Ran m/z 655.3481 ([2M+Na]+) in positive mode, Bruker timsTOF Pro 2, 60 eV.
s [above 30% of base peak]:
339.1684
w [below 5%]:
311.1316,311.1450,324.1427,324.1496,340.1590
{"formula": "C18H24N2O3", "rdbe": "8"}
